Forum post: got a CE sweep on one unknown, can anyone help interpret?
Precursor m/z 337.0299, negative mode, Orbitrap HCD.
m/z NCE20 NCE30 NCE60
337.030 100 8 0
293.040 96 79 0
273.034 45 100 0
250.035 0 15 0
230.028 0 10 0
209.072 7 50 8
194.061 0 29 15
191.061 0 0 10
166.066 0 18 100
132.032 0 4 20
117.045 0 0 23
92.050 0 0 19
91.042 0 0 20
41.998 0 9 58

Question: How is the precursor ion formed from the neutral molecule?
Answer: [M-H]-
Question: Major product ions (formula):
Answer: 293.040 C13H10FN2O3S-; 273.034 C13H9N2O3S-; 250.035 C12H9FNO2S-; 117.045 C7H5N2-; 92.050 C6H6N-; 91.042 C6H5N-; 41.998 CNO-
Question: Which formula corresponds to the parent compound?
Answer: C14H11FN2O5S
Question: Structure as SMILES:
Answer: NC(=O)c1ccccc1NS(=O)(=O)c1ccc(C(=O)O)cc1F
